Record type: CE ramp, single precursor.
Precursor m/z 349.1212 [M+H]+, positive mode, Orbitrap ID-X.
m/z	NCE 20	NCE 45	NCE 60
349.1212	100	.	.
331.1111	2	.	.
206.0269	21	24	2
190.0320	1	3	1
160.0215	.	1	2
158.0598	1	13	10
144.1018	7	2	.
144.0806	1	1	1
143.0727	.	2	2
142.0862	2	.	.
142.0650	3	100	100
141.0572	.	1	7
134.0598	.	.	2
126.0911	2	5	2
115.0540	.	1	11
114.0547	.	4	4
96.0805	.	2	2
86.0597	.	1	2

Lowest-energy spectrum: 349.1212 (C17H21N2O4S+) on top. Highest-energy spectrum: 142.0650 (C10H8N+) on top.
Fragments: 206.0269 C10H8NO2S+; 142.0650 C10H8N+
Formula: C17H20N2O4S
Smiles: C(=O)(O)C1CCN(S(=O)(=O)c2c(C)ccc3cccnc23)C1CC
